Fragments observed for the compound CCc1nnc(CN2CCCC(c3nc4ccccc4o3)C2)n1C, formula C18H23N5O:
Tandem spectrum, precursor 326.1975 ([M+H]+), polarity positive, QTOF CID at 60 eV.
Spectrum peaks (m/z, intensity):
MZ | relative abundance [%] | ion
215.1186 | 6 | C13H15N2O+
186.0927 | 7 | C12H12NO+
172.0766 | 40 | C11H10NO+
170.0610 | 8 | C11H8NO+
158.0605 | 3 | C10H8NO+
157.0533 | 3 | 
146.0606 | 100 | C9H8NO+
144.0816 | 6 | C10H10N+
132.0453 | 8 | C8H6NO+
120.0451 | 3 | C7H6NO+
117.0665 | 2 | 
112.0877 | 5 | C5H10N3+
96.0818 | 24 | C6H10N+
93.0343 | 6 | 
